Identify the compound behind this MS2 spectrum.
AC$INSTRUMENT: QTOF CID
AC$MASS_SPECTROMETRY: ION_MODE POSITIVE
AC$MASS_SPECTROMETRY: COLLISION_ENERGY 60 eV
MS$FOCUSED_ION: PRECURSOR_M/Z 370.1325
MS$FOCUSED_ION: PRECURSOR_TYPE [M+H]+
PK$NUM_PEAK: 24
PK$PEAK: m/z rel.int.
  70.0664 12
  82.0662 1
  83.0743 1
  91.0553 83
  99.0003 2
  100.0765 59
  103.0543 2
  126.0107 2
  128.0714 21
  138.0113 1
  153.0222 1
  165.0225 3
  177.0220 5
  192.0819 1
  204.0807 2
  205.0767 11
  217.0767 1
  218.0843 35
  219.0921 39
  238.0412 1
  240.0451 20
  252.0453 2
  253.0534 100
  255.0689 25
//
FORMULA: C20H20ClN3O2
SMILES: O=C(O)C1CCCN1Cc1nc2cc(Cl)ccc2n1Cc1ccccc1
